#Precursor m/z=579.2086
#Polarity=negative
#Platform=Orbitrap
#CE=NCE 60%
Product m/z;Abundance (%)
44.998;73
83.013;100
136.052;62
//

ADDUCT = [M+HCOO]-
NEUTRAL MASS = 534.2101
FORMULA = C27H34O11
CLASS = Lignan glycosides
NP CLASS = Shikimates and Phenylpropanoids; Lignans
SMILES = COc1ccc(CC2C(=O)OCC2Cc2ccc(OC3OC(CO)C(O)C(O)C3O)c(OC)c2)cc1OC
NAME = Styraxlignolide f
MAIN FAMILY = Styracaceae
